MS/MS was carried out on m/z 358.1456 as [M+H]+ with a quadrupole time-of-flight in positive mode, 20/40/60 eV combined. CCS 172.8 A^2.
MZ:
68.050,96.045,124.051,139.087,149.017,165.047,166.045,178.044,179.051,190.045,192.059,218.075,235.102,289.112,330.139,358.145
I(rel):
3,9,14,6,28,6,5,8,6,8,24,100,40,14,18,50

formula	C16H19N7OS
fragments	235.102 C11H15N4S+; 218.075 C11H12N3S+; 149.017 C7H5N2S+
smiles	Cc1cc2c(N3CCN(C(=O)Cc4cnnn4C)CC3)ncnc2s1
